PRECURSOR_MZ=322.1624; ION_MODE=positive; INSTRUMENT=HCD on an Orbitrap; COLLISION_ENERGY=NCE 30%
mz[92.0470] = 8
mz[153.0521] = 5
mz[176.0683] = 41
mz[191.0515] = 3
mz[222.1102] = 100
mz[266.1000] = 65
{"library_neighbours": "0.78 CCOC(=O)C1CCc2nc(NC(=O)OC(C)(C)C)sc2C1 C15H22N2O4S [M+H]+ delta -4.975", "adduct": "[M+Na]+", "formula": "C15H25NO5", "precursor_ion": "C15H25NNaO5+", "fragments": "266.1000 C11H17NNaO5+, 222.1102 C10H17NNaO3+, 176.0683 C8H11NNaO2+, 153.0521 C6H10NaO3+, 92.0470 C4H7NNa+", "rdbe": "4", "smiles": "CCOC(=O)C(C)C(=O)C1CCCN1C(=O)OC(C)(C)C"}
